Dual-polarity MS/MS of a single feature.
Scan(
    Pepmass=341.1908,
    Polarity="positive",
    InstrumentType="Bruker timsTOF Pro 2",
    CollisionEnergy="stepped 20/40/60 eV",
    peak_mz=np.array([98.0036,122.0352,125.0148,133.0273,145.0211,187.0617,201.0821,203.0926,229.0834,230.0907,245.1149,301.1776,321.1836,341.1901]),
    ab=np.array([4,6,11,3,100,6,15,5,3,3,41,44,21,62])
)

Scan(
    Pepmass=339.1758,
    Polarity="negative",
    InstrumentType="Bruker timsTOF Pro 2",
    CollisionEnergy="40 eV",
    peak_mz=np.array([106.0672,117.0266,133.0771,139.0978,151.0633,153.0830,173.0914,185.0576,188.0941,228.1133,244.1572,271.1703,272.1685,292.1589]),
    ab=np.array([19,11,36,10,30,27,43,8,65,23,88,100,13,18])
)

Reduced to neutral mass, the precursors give 340.1835 from 341.1908 as [M+H]+, 340.1831 from 339.1758 as [M-H]-.
Formula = C15H22F2N6O
Fragments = from the [M+H]+ precursor, 321.1836 C15H22FN6O+; 301.1776 C15H21N6O+; 245.1149 C11H13N6O+; 145.0211 C5H3F2N2O+; 125.0148 C5H2FN2O+
Smiles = n1cc(C(=O)Nc2nc(C(C)C)nn2C)c(C(F)F)n1CC(C)C
